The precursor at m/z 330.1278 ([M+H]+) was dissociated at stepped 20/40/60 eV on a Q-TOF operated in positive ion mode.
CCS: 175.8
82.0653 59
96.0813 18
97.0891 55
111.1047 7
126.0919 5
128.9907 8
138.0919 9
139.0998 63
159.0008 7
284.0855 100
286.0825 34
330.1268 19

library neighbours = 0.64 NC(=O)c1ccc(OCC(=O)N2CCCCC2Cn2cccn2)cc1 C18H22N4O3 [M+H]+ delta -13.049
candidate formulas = C12H22F2NO5P (+0.5 ppm), C16H21ClFNO3 (+3.4 ppm), C17H16FN3O3 (+9.0 ppm); 54 CHNOPSFCl formulas within 10 ppm
formula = C16H21ClFNO3
smiles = c1(F)ccc(OCC(=O)N2CCCCC2COCC)cc1Cl
